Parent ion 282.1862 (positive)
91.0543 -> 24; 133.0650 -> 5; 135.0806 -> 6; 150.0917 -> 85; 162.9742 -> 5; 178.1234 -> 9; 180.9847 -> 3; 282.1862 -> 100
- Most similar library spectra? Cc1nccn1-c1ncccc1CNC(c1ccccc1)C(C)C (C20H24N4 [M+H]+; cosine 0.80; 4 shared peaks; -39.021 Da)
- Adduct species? [M+H-H2O]+
- Formula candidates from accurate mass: C14H28F3NS (+0.1 ppm), C16H26FNO3 (-0.6 ppm), C11H27ClFN5O (+2.2 ppm), C10H27FN5O2P (+2.8 ppm), C19H25NO2 (+3.2 ppm); 9 CHNOPSFCl formulas within 5 ppm
- Determine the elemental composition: C19H25NO2
- PRECURSOR_FORMULA: C19H24NO+
- Major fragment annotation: 178.1234 C11H16NO+; 150.0917 C9H12NO+; 135.0806 C9H11O+; 133.0650 C9H9O+; 91.0543 C7H7+
- Which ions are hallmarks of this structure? 91.0543 = benzyl/tropylium
- What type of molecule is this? Benzenoids > Benzene and substituted derivatives > Phenylpropanes
- Enter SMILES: CC(CCc1ccccc1)NC(C)C(O)c1ccc(O)cc1
- What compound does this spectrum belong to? Lopac-N-153
- MS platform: Orbitrap ID-X
- Collision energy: NCE 20
